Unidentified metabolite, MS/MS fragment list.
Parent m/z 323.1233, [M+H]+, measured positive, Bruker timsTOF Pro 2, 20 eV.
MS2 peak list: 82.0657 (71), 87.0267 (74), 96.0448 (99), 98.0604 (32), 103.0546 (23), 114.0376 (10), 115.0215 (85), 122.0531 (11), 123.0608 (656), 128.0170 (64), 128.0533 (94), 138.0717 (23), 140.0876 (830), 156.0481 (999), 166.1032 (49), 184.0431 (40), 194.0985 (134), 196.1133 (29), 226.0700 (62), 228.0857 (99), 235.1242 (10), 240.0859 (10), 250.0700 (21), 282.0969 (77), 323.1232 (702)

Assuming [M+H]+, subtracting the adduct gives 323.1233 - 1.0073 = 322.1160 Da for the neutral.
Within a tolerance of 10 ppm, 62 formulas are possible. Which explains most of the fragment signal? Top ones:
C13H20F2N2O3S -0.8 ppm, 99%
C16H19FN2O2S +2.8 ppm, 100%
C11H20ClFN6S +5.4 ppm, 100%
The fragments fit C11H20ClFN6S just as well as C16H19FN2O2S, but the true formula is C16H19FN2O2S (+2.8 ppm, RDBE 8).
Explained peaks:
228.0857 C11H15FNOS+, loss of C5H5NO
194.0985 C11H13FNO+, loss of C5H7NOS
156.0481 C7H10NOS+, loss of C9H10FNO
140.0876 C8H11FN+, loss of C8H9NO2S
128.0533 C6H10NS+, loss of C10H10FNO2
123.0608 C8H8F+, loss of C8H12N2O2S
115.0215 C5H7OS+, loss of C11H13FN2O
96.0448 C5H6NO+, loss of C11H14FNOS
87.0267 C4H7S+, loss of C12H13FN2O2
The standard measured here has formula C16H19FN2O2S and structure Cc1cc(CSC(C)C(=O)NCCc2ccc(F)cc2)on1.
Be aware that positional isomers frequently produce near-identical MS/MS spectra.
